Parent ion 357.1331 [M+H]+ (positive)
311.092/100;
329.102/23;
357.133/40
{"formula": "C20H20O6", "fragments": "329.102 C18H17O6+, 311.092 C18H15O5+", "neutral_losses": "C2H4 (ethylene) to 329.102, C2H6O (ethanol) to 311.092", "smiles": "CCCc1cc2c(=O)c(-c3ccc(C(=O)OCC)o3)coc2cc1OC", "instrument": "Orbitrap ID-X", "collision_energy": "NCE 20%"}
